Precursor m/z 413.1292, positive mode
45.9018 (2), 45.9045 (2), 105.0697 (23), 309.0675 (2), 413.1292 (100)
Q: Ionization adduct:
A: [M+H]+
Q: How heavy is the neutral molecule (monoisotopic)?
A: 412.1223
Q: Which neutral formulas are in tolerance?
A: C16H27F2N2O2PS2 (-0.1 ppm), C14H23Cl2F5N4 (-0.2 ppm), C25H17FN2O3 (-1.0 ppm), C11H22FN8O4PS (+3.1 ppm); 105 CHNOPSFCl formulas within 5 ppm
Q: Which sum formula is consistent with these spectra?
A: C25H17FN2O3
Q: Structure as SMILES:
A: O=c1c2ccccc2oc2nc(-c3ccccc3F)n(CCc3ccccc3)c(=O)c12
Q: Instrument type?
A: Orbitrap ID-X
Q: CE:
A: 15% (normalized)
